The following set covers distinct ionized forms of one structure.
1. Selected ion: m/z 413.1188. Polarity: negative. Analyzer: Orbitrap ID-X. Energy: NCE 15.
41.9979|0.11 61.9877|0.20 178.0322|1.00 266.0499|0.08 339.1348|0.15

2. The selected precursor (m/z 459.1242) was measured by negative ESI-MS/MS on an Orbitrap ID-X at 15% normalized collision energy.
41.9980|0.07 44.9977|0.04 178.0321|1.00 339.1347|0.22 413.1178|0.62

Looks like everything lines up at 414.1261 from 413.1188 as [M-H]-; 414.1260 from 459.1242 as [M+HCOO]- neutral.
1. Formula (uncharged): C22H18N6OS
2. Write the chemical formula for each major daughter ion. from the [M+HCOO]- precursor, 413.1178 C22H17N6OS-; 41.9980 CNO-
3. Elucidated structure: O=C(CSc1nnc2c3cc(-c4ccccc4)nn3ccn12)NCc1ccccc1
4. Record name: N-BENZYL-2-[(9-PHENYLPYRAZOLO[1,5-A][1,2,4]TRIAZOLO[3,4-C]PYRAZIN-3-YL)SULFANYL]ACETAMIDE
